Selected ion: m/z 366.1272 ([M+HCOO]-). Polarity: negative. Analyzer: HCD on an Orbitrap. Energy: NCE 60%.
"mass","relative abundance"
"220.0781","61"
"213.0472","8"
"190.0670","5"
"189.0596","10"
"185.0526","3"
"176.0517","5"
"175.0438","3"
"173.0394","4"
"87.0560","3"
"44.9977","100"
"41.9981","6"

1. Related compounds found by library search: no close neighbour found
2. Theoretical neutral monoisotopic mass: 321.1289
3. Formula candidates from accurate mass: C16H17F2N3O2 (+0.4 ppm), C11H20F5N3S (-2.5 ppm), C11H18ClF2N7 (+3.0 ppm), C19H19N3S (-3.0 ppm); 22 CHNOPSFCl formulas within 5 ppm
4. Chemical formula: C16H17F2N3O2
5. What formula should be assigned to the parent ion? C17H18F2N3O4-
6. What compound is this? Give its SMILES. Cn1cc(NC(=O)C2(c3ccc(F)cc3F)CCOCC2)cn1
7. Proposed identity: 4-(2,4-difluorophenyl)-N-(1-methyl-1H-pyrazol-4-yl)oxane-4-carboxamide
